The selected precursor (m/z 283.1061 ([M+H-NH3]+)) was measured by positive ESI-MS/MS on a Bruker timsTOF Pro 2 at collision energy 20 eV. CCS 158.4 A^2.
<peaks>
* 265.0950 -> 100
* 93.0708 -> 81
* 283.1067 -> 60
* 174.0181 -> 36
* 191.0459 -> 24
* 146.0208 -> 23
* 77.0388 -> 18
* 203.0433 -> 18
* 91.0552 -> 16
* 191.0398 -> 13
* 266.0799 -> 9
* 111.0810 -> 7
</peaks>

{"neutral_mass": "299.1245", "candidate_formulas": "C10H18N7O2P (-2.0 ppm), C14H16F3N3O (+2.8 ppm), C17H15F2N3 (+6.6 ppm); 32 CHNOPSFCl formulas within 10 ppm", "formula": "C14H16F3N3O", "precursor_ion": "C14H14F3N2O+", "fragments": "265.0950 C14H12F3N2+; 203.0433 C8H6F3N2O+; 174.0181 C7H3F3NO+; 146.0208 C6H3F3N+; 77.0388 C6H5+", "neutral_losses": "H2O (water) to 265.0950", "rdbe": "7", "smiles": "NC1CC(NC(=O)c2cc(C(F)(F)F)ccn2)C12CCC2"}
